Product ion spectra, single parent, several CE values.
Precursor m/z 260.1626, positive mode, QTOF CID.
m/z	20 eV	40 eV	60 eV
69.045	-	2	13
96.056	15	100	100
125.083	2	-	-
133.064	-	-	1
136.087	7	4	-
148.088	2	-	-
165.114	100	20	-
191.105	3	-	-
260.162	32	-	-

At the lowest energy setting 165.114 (C8H13N4+) is the base peak; at the highest, 96.056 (C4H6N3+) is.
- Adduct: [M+H]+
- Main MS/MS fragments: 165.114 C8H13N4+; 96.056 C4H6N3+
- Anyone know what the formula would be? C12H17N7
- Structure, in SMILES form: Cn1ncc(CN2CCCC2c2ccc(N)nn2)n1
